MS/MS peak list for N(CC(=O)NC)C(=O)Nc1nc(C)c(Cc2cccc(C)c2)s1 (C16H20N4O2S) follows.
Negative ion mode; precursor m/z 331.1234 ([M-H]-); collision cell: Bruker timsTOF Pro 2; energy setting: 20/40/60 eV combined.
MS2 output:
112.0093 21 C4H4N2S-
113.0367 100 C4H5N2O2-
217.0797 22 C12H13N2S-
CCS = 189.0
